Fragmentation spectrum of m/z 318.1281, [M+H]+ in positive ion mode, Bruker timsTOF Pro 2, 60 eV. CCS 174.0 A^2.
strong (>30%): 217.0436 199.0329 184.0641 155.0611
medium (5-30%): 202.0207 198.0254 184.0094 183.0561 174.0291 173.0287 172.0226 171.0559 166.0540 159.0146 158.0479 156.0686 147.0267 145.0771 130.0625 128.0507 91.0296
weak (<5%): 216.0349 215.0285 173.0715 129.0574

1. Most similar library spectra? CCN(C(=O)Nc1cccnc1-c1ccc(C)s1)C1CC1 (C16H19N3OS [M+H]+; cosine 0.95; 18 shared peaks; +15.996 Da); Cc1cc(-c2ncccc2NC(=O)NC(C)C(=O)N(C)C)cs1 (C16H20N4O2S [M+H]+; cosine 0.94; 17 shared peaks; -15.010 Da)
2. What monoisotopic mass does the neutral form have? 317.1198
3. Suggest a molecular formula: C16H19N3O2S
4. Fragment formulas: 217.0436 C11H9N2OS+, 202.0207 C10H6N2OS+, 199.0329 C11H7N2S+, 198.0254 C11H6N2S+, 184.0641 C11H8N2O+, 173.0287 C10H7NS+, 172.0226 C10H6NS+, 171.0559 C10H7N2O+
5. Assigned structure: Cc1cc(-c2ncccc2NC(=O)N(CCO)C2CC2)cs1
